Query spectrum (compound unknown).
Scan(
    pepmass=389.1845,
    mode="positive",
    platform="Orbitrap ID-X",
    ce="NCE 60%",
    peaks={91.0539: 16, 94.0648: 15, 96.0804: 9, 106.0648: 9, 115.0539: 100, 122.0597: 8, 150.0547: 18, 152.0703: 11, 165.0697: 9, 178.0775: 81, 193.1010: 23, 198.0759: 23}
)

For [M+H]+ the neutral molecule weighs 389.1845 - 1.0073 = 388.1772.
5 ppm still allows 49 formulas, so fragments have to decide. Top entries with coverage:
C17H21FN8O2 +0.2 ppm, 93%
C18H25N6O2P -1.1 ppm, 93%
C19H25ClN6O -1.6 ppm, 93%
C24H24N2O3 -3.8 ppm, 93%
Equal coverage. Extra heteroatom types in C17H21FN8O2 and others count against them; C24H24N2O3 stands (-3.8 ppm, RDBE 14).
Fragment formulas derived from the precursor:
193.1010 C15H13+, loss of C9H12N2O3
178.0775 C14H10+, loss of C10H15N2O3
152.0703 C8H10NO2+, loss of C16H15NO
150.0547 C8H8NO2+, loss of C16H17NO
115.0539 C9H7+, loss of C15H18N2O3
94.0648 C6H8N+, loss of C18H17NO3
91.0539 C7H7+, loss of C17H18N2O3; benzyl/tropylium
Candidate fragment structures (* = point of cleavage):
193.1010 *Cc1ccccc1C(C*)c1ccccc1
152.0703 *c1coc(C2CCOCC2)n1
150.0547 *c1coc(C2CCOCC2)n1
Taken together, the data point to O=C(c1coc(C2CCOCC2)n1)N1Cc2ccccc2C(c2ccccc2)C1 (C24H24N2O3).
